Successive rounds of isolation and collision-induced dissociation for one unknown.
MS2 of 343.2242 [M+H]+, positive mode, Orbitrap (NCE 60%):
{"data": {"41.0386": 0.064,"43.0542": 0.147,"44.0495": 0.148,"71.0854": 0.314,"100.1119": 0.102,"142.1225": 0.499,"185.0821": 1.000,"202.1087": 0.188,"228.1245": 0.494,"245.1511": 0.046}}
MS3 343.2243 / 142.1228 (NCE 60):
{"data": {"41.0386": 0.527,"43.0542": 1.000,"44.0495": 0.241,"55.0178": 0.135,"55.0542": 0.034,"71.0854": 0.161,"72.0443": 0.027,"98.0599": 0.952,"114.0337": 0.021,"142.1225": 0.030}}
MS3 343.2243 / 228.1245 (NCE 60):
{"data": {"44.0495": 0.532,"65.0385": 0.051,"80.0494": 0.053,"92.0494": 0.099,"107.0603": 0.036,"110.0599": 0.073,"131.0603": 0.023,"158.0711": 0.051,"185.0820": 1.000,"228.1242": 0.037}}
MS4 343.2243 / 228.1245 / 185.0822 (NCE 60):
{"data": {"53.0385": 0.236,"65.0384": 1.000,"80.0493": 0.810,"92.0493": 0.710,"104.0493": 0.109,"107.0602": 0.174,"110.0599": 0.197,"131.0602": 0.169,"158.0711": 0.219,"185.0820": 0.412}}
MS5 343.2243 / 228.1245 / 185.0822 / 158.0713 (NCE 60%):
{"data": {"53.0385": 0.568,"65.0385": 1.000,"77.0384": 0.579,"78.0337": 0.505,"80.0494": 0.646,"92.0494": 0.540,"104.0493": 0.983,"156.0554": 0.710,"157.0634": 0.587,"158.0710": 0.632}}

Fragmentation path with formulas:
C18H27N6O+, minus C10H11N5 gives C8H16NO+
C18H27N6O+, minus C6H13NO gives C12H14N5+, minus C2H5N gives C10H9N4+, minus CHN gives C9H8N3+
formula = C18H26N6O
smiles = CCC(CC)C(=O)NCCNc1ccc(Nc2cccc(C)n2)nn1
